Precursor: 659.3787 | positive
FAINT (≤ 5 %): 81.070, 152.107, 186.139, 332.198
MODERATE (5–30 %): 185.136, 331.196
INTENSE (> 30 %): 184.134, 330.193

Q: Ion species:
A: [2M+H]+
Q: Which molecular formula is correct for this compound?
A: C17H23N5O2
Q: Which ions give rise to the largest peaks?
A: 330.193 C17H24N5O2+; 184.134 C10H18NO2+; 152.107 C9H14NO+
Q: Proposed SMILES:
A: C1(C(=O)OC)CCC(NC(C)c2nnnn2-c2ccccc2)CC1
Q: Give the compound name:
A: methyl 4-{[1-(1-phenyl-1H-1,2,3,4-tetrazol-5-yl)ethyl]amino}cyclohexane-1-carboxylate
Q: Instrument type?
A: Bruker timsTOF Pro 2
Q: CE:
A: 20/40/60 eV combined
Q: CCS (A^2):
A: 248.8
